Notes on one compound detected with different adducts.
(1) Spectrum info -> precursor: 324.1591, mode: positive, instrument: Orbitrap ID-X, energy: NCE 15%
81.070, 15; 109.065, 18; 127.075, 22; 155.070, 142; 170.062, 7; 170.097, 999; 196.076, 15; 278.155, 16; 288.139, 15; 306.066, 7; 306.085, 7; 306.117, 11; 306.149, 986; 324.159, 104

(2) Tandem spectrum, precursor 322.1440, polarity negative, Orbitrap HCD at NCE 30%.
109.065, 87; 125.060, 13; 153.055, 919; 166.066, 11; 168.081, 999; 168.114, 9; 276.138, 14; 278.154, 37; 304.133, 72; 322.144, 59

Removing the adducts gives 323.1518 from 324.1591 as [M+H]+, 323.1513 from 322.1440 as [M-H]-.
- Formula: C20H21NO3
- What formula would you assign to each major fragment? from the [M+H]+ precursor, 306.149 C20H20NO2+, 170.097 C12H12N+, 155.070 C8H11O3+
- What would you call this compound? 2-[([1,1'-biphenyl]-2-ylamino)carbonyl]cyclohexanecarboxylic acid
- Any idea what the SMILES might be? O=C(O)C1CCCCC1C(=O)Nc1ccccc1-c1ccccc1
